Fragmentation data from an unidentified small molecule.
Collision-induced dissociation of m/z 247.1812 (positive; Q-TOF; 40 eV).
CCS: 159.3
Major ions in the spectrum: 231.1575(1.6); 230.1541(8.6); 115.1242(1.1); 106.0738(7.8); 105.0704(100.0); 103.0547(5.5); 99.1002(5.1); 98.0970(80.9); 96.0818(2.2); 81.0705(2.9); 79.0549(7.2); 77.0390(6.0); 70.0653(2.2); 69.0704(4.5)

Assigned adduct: [M+H]+. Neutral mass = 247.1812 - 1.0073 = 246.1739 Da.
5 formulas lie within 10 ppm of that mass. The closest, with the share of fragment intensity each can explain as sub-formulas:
C12H23FN2O2 -1.8 ppm, 47%
C15H22N2O +2.9 ppm, 94%
C8H19FN8 +9.2 ppm, 46%
Taking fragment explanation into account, C15H22N2O ranks highest (+2.9 ppm; RDBE 6).
Breaking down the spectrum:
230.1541 C15H20NO+, loss of ammonia (H3N)
105.0704 C8H9+, loss of C7H14N2O
98.0970 C6H12N+, loss of C9H11NO
79.0549 C6H7+, loss of C9H16N2O
77.0390 C6H5+, loss of C9H18N2O; phenyl
Cleavage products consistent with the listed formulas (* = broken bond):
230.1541 *CCC(C)C(C*)NC(=O)Cc1cccc(C)c1
105.0704 *Cc1cccc(C)c1
98.0970 *C1CNCCC1C
79.0549 *c1cccc(*)c1
So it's Cc1cccc(CC(=O)NC2CNCCC2C)c1, which fits C15H22N2O.
